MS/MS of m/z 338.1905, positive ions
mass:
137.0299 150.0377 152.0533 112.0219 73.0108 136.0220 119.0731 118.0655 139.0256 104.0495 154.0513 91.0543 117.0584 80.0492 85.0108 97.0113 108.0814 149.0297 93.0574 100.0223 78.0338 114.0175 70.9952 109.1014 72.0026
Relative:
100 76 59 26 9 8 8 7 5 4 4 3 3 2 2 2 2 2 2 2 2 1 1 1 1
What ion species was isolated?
[M+H]+
Possible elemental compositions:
C10H27N9S2 (+0.4 ppm), C17H27N3O2S (+2.4 ppm), C14H26ClF2N5 (-3.7 ppm), C12H25F2N7S (-8.3 ppm); 30 CHNOPSFCl formulas within 10 ppm
What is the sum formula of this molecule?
C17H27N3O2S
2D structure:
C1CC1C(NC(=O)NCC1(O)CCCCCC1)c1ncc(C)s1
MS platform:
Bruker timsTOF Pro 2
Energy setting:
60 eV
CCS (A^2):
184.1
